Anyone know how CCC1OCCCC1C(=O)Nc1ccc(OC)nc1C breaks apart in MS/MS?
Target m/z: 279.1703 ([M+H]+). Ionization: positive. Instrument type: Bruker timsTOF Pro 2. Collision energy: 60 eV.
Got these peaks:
(78.0340 20) C5H4N+,(80.0493 18) C5H6N+,(95.0606 41) C5H7N2+,(96.0684 39) C5H8N2+,(105.0451 30) C6H5N2+,(121.0399 30) C6H5N2O+,(122.0477 47) C6H6N2O+,(123.0552 28) C6H7N2O+
(124.0635 100) C6H8N2O+,(133.0398 24) C7H5N2O+,(150.0430 57) C7H6N2O2+,(165.0664 23) C8H9N2O2+
